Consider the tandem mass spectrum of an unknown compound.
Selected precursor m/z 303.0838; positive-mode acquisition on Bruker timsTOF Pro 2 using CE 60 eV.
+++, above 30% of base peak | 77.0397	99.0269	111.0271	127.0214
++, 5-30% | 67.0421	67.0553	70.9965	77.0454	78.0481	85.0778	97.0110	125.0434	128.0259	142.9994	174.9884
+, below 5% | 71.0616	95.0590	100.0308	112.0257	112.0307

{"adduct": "[M+H]+", "neutral_mass": "302.0759", "precursor_ion": "C12H19N2O3S2+", "fragments": "111.0271 C6H7S+, 99.0269 C5H7S+, 97.0110 C5H5S+, 85.0778 C4H9N2+, 67.0553 C5H7+", "formula": "C12H18N2O3S2", "rdbe": "5", "groups": "lactam, sulfonamide, thiophene", "smiles": "Cc1cc(C)c(S(=O)(=O)N2CCCNC(=O)C2C)s1"}
